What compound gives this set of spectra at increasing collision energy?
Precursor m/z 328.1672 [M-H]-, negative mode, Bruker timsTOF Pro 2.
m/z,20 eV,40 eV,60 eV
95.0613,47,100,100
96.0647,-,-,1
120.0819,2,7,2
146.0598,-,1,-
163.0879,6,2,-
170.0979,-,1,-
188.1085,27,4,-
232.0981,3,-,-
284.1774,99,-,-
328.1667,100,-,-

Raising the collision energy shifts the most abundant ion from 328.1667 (C18H22N3O3-) to 95.0613 (C5H7N2-).
Fragment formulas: 284.1774 C17H22N3O-; 188.1085 C12H14NO-; 95.0613 C5H7N2-. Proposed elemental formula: C18H23N3O3. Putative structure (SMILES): C(=O)(CC(C)n1nc(C)cc1C)Nc1cc(C(=O)O)c(C)cc1C.
